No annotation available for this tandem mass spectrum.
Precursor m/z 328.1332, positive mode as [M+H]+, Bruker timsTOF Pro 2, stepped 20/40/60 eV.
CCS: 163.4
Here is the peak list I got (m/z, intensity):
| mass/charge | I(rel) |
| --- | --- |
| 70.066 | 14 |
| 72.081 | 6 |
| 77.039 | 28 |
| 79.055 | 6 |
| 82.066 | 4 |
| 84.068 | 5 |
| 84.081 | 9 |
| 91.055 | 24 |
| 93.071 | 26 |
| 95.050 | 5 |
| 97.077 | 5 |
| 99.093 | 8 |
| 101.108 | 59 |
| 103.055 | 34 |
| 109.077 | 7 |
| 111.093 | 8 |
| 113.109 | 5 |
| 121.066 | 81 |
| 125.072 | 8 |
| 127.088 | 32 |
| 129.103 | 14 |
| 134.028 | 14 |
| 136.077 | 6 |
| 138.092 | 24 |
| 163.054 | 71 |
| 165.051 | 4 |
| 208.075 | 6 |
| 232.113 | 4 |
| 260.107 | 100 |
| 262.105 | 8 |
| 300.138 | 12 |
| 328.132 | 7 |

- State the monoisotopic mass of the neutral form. 327.1253
- Proposed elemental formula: C14H21N3O4S
- What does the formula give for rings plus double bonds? 6
- Functional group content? lactam, sulfonamide, piperazine, pyrrolidine, furan
- Annotation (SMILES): CCC1C(=O)NCCN1S(=O)(=O)N1CCCC1c1ccco1
- State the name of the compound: 3-ethyl-4-{[2-(furan-2-yl)pyrrolidin-1-yl]sulfonyl}piperazin-2-one
